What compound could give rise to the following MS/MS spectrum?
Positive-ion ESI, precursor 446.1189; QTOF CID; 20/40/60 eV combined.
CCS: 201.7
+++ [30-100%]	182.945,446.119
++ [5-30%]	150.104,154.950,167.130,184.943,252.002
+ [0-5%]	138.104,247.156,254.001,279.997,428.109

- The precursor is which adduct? [M+H]+
- Mass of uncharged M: 445.1113
- Provide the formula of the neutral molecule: C20H24BrN5O2
- Enter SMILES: O=C(NCc1nnc2n1CCCCC2)C1CCCN1C(=O)c1ccc(Br)cc1
